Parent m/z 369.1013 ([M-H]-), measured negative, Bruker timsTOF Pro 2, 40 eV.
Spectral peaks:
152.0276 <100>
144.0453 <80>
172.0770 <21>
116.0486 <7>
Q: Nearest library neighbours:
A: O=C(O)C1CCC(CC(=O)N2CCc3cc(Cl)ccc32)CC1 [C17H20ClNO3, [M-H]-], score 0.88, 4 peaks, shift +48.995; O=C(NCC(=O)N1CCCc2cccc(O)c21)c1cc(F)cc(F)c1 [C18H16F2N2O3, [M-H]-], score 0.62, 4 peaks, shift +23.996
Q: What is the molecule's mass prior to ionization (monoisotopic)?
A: 370.1084
Q: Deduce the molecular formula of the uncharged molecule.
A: C20H19ClN2O3
Q: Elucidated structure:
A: O=C(C1CCCN1C(=O)c1ccccc1O)N1CCc2c(Cl)cccc21
